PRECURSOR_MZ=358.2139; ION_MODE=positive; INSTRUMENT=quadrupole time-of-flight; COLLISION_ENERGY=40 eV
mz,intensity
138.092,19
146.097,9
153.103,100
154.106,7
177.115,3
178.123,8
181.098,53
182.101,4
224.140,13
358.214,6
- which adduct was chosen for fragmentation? [M+H]+
- So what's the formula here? C20H27N3O3
- Substructures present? imide, tertiary amine, urea, benzene ring, morpholine
- Deduced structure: Cc1ccccc1C1CN(CCN2C(=O)NC3(CCCC3)C2=O)CCO1
